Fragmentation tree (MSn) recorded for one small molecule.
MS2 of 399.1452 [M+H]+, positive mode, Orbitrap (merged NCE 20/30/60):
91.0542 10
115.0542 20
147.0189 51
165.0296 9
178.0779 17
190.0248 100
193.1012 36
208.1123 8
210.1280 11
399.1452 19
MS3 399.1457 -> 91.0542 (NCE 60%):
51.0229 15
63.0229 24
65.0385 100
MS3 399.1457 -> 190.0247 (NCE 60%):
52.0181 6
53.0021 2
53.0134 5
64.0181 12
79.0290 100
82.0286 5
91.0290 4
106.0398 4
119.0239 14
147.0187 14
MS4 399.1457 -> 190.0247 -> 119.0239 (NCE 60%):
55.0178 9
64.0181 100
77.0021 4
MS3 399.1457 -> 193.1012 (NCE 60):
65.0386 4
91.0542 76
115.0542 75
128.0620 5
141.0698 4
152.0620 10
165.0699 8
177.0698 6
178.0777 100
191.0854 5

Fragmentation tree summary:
C23H19N4O3+ -(C16H12N4O3)-> C7H7+
C23H19N4O3+ -(C15H15N)-> C8H4N3O3+
C23H19N4O3+ -(C8H6N4O3)-> C15H13+
Question: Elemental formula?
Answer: C23H18N4O3
Question: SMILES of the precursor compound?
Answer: O=C(c1cnc2[nH]c(=O)[nH]c(=O)c2c1)N1Cc2ccccc2C(c2ccccc2)C1
